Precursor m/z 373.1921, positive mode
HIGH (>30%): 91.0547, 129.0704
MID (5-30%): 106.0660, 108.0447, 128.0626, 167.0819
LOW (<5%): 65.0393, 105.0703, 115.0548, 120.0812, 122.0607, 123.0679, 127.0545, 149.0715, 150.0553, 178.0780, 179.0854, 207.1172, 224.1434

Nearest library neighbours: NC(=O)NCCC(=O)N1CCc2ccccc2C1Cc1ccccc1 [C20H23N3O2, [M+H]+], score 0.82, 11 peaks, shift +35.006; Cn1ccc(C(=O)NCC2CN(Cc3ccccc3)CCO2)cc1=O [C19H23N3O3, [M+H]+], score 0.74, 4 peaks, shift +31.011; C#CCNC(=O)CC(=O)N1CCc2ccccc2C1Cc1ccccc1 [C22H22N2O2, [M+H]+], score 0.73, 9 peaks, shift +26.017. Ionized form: [M+H]+. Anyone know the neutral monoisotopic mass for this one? 372.1838. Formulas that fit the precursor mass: C12H28N4O9 (-2.2 ppm), C24H24N2O2 (+2.8 ppm), C16H25F5N2O2 (+3.2 ppm), C16H31F2O5P (-7.8 ppm); 70 CHNOPSFCl formulas within 10 ppm. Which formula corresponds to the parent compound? C24H24N2O2. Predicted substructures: amide, benzene ring, pyridine. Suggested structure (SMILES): O=C(CCc1ccc(=O)[nH]c1)NC(c1ccccc1)C1CC1c1ccccc1. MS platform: Bruker timsTOF Pro 2. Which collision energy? 40 eV. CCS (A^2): 188.8.
